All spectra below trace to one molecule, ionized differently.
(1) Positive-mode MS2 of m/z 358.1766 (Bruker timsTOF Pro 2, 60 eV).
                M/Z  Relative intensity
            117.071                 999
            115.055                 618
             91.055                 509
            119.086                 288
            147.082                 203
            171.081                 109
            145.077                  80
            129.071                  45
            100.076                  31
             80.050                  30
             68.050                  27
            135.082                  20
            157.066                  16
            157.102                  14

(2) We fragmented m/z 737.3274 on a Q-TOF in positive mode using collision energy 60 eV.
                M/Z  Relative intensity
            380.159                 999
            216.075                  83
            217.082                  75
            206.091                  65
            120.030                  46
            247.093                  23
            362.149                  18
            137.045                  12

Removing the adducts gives 357.1693 from 358.1766 as [M+H]+; 357.1691 from 737.3274 as [2M+Na]+.
FORMULA: C19H23N3O4
FRAGMENTS: from the [M+H]+ precursor, 147.082 C10H11O+; 119.086 C9H11+; 117.071 C9H9+; 115.055 C9H7+; 91.055 C7H7+
SMILES: COC1CC(c2nnc(C)o2)N(C(=O)COc2ccc3c(c2)CCC3)C1
